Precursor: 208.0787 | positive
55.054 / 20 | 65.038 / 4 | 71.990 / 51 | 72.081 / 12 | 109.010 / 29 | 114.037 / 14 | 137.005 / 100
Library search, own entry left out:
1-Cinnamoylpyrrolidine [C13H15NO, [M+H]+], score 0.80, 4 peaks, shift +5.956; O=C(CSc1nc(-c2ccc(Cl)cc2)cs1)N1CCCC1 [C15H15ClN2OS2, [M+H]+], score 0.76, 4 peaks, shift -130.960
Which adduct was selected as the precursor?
[M+H]+
Which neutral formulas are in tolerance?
C11H13NOS (-1.7 ppm), C8H11F2NO3 (+3.5 ppm)
From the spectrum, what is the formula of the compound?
C11H13NOS
Identify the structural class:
Benzenoids > Phenols > 1-hydroxy-4-unsubstituted benzenoids
Structure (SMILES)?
Oc1ccccc1C(=S)N1CCCC1
Proposed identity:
K-Ras-IN-1
Instrument:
Orbitrap ID-X
Energy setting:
60% (normalized)
